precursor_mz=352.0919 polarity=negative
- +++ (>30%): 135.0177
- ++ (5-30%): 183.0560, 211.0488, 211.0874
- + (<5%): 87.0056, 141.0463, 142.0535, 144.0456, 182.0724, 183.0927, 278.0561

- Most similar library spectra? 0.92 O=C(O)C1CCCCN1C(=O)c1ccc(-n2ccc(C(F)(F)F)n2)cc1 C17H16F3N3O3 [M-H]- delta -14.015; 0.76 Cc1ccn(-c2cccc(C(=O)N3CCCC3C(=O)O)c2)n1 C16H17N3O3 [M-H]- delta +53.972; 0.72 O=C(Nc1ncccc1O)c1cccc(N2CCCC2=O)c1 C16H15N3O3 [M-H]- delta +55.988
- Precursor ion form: [M-H]-
- Possible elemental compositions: C16H14F3N3O3 (+1.3 ppm), C9H21ClFN3O8 (-2.7 ppm), C19H19N3S2 (-8.1 ppm); 96 CHNOPSFCl formulas within 10 ppm
- Formula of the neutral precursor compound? C16H14F3N3O3
- Deduce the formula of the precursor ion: C16H13F3N3O3-
- Key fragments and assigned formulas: 211.0874 C13H11N2O-, 211.0488 C10H6F3N2-, 183.0560 C11H7N2O-, 142.0535 C9H6N2-, 135.0177 C4H2F3N2-
- Canonical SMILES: C(F)(F)(F)c1ccn(-c2ccc(C(=O)N3CCCC3C(=O)O)cc2)n1
- MS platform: Bruker timsTOF Pro 2
- Which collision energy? 60 eV
- Collision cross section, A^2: 187.3
